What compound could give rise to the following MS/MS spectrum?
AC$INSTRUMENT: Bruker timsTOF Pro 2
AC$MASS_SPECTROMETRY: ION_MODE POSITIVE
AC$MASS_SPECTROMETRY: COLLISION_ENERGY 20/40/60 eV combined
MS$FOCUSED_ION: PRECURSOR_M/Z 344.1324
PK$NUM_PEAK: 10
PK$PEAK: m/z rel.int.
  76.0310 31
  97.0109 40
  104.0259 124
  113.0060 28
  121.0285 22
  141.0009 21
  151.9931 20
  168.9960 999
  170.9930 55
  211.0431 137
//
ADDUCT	[M+H]+
FORMULA	C19H21NO3S
SMILES	CC1CN(C(=O)c2ccccc2S(=O)(=O)C(C)C)c2ccccc21
